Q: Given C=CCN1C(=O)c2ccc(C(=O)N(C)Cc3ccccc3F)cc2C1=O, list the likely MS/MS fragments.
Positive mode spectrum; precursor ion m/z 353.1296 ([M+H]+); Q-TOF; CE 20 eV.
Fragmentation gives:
BEGIN PEAKS
(109.045,100)
(149.077,3)
(205.061,5)
(214.050,13)
(217.061,9)
(227.082,4)
(353.130,100)
END PEAKS
Collision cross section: 186.2
